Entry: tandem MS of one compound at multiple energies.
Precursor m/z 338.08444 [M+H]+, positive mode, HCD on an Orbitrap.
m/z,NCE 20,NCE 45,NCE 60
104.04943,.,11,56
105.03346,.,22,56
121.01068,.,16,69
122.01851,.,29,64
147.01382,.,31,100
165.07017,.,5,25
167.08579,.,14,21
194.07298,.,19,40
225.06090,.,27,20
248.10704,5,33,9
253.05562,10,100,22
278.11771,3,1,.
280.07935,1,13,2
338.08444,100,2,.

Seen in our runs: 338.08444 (C19H16NO3S+) tops the low-energy scan, 147.01382 (C8H5NS+) tops the high-energy scan.
Determine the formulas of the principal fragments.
280.07935 C17H14NOS+; 253.05562 C15H11NOS+; 225.06090 C14H11NS+; 147.01382 C8H5NS+
What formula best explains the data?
C19H15NO3S
Assigned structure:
O=C1OCCC1Sc1nc(-c2ccccc2)c(-c2ccccc2)o1
